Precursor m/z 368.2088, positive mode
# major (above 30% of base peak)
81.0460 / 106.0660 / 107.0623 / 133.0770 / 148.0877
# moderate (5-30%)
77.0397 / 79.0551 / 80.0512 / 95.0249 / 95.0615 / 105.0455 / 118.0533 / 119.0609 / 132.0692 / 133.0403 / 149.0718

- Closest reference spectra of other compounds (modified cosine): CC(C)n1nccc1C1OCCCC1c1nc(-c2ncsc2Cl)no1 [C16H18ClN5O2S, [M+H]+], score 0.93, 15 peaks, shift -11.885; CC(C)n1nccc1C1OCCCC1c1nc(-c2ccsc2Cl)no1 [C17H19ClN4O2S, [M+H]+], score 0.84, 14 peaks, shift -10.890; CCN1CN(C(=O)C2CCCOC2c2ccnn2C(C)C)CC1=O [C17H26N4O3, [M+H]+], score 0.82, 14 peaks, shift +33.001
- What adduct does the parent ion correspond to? [M+H]+
- Neutral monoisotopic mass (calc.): 367.2008
- What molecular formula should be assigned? C20H25N5O2
- Formula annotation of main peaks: 148.0877 C8H10N3+, 133.0770 C8H9N2+, 107.0623 C6H7N2+, 106.0660 C7H8N+, 81.0460 C4H5N2+
- Hydrogen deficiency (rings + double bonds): 11
- SMILES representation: CC(C)n1nccc1C1OCCCC1c1nc(-c2ccc(C)c(C)n2)no1
- Assigned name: 2,3-dimethyl-6-{5-[(2R,3R)-2-[1-(propan-2-yl)-1H-pyrazol-5-yl]oxan-3-yl]-1,2,4-oxadiazol-3-yl}pyridine
- Instrument: Bruker timsTOF Pro 2
- Collision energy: 60 eV
- CCS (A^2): 183.5
